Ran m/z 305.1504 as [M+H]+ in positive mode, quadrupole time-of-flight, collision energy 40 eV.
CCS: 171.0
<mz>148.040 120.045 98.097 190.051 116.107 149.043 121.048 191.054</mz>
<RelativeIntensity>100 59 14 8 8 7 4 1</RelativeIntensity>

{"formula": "C16H20N2O4", "fragments": "148.040 C8H6NO2+; 120.045 C7H6NO+; 98.097 C6H12N+", "smiles": "CC1CN(C(=O)CC2Oc3ccccc3NC2=O)CCC1O"}
